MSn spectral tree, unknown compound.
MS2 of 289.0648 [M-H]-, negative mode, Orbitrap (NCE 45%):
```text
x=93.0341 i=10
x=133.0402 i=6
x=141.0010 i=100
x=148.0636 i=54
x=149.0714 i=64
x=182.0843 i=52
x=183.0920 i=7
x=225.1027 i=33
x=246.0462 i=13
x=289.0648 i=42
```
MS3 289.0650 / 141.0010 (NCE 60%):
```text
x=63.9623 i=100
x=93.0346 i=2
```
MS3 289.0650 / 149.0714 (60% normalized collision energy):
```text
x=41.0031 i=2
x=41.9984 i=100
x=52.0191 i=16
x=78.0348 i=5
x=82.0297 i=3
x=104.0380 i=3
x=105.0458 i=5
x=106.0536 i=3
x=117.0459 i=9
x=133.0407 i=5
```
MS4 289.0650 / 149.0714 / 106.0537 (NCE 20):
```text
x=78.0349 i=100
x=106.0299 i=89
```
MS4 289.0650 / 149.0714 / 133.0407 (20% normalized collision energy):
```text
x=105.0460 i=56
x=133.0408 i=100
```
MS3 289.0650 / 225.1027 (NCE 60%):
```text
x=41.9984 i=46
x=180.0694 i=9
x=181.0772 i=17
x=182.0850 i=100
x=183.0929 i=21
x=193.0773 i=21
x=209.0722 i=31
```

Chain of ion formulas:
C14H13N2O3S-, minus C8H8N2O gives C6H5O2S-
C14H13N2O3S-, minus C6H4O2S gives C8H9N2O-, minus C2H3O gives C6H6N2-
C14H13N2O3S-, minus C6H4O2S gives C8H9N2O-, minus CH4 gives C7H5N2O-
Best-fit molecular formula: C14H14N2O3S
Deduced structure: CC(=O)Nc1ccc(NS(=O)(=O)c2ccccc2)cc1
